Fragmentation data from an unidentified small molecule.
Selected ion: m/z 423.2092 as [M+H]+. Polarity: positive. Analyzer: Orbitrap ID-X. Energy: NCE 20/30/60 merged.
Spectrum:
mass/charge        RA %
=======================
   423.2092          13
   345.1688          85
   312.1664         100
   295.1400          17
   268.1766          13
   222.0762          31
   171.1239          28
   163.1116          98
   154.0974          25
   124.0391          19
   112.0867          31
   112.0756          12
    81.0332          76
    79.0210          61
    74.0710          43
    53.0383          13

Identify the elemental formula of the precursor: C17H27N8O5+. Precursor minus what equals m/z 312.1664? C4H5N3O. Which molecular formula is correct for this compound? C17H26N8O5. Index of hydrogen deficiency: 9. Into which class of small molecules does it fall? Organic acids and derivatives > Carboxylic acids and derivatives. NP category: Carbohydrates > Nucleosides. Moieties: carboxylic acid, amide, primary amine, aniline nitrogen, guanidine, pyrimidine. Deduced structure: CN(CCC(N)CC(=O)NC1C=CC(n2ccc(N)nc2=O)OC1C(=O)O)C(=N)N. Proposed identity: Blasticidin S. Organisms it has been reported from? Streptomyces griseochromogenes, Streptomyces morookaense and 4 more.
